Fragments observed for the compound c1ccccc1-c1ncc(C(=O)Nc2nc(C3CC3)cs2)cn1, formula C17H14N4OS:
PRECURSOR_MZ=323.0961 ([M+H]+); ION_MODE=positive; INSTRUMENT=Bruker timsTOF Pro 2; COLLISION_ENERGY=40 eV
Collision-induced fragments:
            Ion m/z  relative abundance
           183.0559                1000
           157.0766                 737
           167.0280                 642
           155.0609                 394
           220.0547                 141
           128.0501                 138
           138.9968                 131
           104.0504                 112
           130.0659                  68
           256.0553                  45
           161.0715                  33
            79.0301                  33
